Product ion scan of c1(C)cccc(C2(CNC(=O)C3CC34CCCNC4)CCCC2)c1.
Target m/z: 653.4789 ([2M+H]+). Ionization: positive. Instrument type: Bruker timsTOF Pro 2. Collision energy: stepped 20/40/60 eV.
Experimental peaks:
strong (>30%): 327.2440 [C21H31N2O+]
medium (5-30%): 96.0818 [C6H10N+]
weak (<5%): 232.1703 [C15H22NO+] 653.4804
CCS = 272.7
